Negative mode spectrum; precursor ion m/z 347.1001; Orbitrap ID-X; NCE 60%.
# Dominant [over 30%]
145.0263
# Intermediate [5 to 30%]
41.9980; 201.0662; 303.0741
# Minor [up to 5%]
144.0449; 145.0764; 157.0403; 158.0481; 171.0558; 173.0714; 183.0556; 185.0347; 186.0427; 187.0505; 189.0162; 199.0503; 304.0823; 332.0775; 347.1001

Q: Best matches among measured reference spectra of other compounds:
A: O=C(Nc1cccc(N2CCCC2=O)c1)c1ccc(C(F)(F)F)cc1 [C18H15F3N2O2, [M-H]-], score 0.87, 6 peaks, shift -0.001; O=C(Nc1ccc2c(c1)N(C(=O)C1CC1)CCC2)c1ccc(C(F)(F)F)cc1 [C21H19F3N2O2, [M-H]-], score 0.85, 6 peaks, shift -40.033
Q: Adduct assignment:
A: [M-H]-
Q: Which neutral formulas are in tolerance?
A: C11H12F4N8O (+1.0 ppm), C18H15F3N2O2 (-3.4 ppm), C10H17ClF4N6O (-4.2 ppm); 51 CHNOPSFCl formulas within 5 ppm
Q: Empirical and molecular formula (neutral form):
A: C18H15F3N2O2
Q: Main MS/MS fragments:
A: 304.0823 C16H11F3N2O-, 303.0741 C16H10F3N2O-, 201.0662 C11H9N2O2-, 186.0427 C10H6N2O2-, 171.0558 C10H7N2O-, 145.0263 C7H4F3-, 144.0449 C9H6NO-, 41.9980 CNO-
Q: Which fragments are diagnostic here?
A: 41.9980 = cyanate
Q: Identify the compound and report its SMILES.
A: CN1C(=O)CCc2cc(NC(=O)c3ccc(C(F)(F)F)cc3)ccc21
